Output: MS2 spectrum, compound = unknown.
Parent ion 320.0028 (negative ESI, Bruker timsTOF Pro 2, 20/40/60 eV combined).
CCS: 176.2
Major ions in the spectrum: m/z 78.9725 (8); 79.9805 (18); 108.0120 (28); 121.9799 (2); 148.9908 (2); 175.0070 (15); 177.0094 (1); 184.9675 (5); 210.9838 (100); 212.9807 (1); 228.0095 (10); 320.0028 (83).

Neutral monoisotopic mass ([M-H]-): 320.0028 + 1.0073 = 321.0101 Da
Taking C11H13Cl2N3O2S from the 81 candidates at 10 ppm (-1.5 ppm error, RDBE 6).
Explained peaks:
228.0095 C9H8Cl2N3-, loss of C2H4O2S
210.9838 C9H5Cl2N2-, loss of C2H7NO2S
184.9675 C7H3Cl2N2-, loss of C4H9NO2S
175.0070 C9H4ClN2-, loss of C2H8ClNO2S
108.0120 C2H6NO2S-, loss of C9H6Cl2N2
79.9805 H2NO2S-, loss of C11H10Cl2N2
Cleavage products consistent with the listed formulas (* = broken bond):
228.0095 *NC(C)c1nc2cc(Cl)c(Cl)cc2[nH]1
210.9838 *C(C)c1nc2cc(Cl)c(Cl)cc2[nH]1
184.9675 *c1nc2cc(Cl)c(Cl)cc2[nH]1
108.0120 *NS(=O)(=O)CC
Solution: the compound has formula C11H13Cl2N3O2S and SMILES CCS(=O)(=O)NC(C)c1nc2cc(Cl)c(Cl)cc2[nH]1.
Stereochemistry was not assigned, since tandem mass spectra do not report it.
